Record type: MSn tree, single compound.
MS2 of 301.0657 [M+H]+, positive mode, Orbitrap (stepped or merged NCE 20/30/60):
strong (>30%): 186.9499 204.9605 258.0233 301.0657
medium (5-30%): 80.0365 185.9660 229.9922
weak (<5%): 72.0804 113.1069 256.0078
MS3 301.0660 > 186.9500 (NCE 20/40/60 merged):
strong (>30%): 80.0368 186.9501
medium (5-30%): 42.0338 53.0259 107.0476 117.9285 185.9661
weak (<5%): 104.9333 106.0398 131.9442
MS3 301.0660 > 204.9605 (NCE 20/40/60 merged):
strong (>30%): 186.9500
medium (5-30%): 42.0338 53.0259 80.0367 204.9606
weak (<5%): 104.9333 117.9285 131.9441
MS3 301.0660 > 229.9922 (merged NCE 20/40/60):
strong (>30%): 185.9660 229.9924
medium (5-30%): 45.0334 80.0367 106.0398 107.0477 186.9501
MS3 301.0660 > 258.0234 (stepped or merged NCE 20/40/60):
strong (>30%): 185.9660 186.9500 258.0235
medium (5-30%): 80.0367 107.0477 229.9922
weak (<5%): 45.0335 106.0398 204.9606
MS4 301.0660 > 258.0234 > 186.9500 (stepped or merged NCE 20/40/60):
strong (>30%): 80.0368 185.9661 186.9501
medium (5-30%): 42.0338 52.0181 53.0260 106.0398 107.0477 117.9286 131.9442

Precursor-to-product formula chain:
C11H18BrN4O+ -(C6H14N2)-> C5H4BrN2O+
C11H18BrN4O+ -(C4H9N)-> C7H9BrN3O+
C11H18BrN4O+ -(C2H5N)-> C9H13BrN3O+ -(C4H9N)-> C5H4BrN2O+
Write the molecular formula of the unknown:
C11H17BrN4O
Tentative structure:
CCN1CCN(C(=O)c2nn(C)cc2Br)CC1
